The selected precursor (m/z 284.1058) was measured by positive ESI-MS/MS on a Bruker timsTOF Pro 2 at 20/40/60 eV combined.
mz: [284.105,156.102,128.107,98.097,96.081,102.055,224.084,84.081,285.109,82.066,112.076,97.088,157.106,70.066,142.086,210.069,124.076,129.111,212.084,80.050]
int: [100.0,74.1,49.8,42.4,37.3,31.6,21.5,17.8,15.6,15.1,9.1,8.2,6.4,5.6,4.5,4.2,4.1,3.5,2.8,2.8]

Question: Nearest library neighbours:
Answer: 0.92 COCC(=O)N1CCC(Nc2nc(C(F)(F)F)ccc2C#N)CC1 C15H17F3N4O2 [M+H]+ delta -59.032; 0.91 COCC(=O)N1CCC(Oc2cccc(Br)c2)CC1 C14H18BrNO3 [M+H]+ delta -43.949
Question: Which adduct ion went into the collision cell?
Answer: [M+H]+
Question: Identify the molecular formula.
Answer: C14H18ClNO3
Question: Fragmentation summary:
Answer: 156.102 C8H14NO2+, 128.107 C7H14NO+, 98.097 C6H12N+
Question: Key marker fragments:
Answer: 84.081 = tetrahydropyridinium (piperidine type)
Question: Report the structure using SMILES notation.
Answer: COCC(=O)N1CCC(Oc2ccccc2Cl)CC1
